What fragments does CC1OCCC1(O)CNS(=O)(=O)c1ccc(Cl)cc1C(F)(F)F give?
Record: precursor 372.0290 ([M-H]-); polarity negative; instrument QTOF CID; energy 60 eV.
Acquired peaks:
productMz = [63.9614, 77.9645, 110.9996, 168.0018, 173.9929, 174.9632, 174.9773, 178.9881, 193.9985, 194.9829, 201.9766, 257.9583];
abundance = [21, 393, 137, 111, 58, 54, 44, 999, 292, 126, 67, 54];
